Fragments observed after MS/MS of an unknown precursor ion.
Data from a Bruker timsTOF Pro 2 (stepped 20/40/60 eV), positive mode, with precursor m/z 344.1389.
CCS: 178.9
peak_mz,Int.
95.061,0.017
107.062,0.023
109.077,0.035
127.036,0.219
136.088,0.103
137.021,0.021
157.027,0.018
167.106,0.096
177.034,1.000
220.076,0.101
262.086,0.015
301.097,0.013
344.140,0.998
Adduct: [M+H]+
Neutral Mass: 343.1308
Precursor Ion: C16H18F4N3O+
Formula: C16H17F4N3O
Rdbe: 8
Groups: tertiary amine, benzene ring, morpholine, pyrazole, trifluoromethyl, aryl fluoride
Smiles: Cn1cc(C2CN(Cc3cc(C(F)(F)F)ccc3F)CCO2)cn1
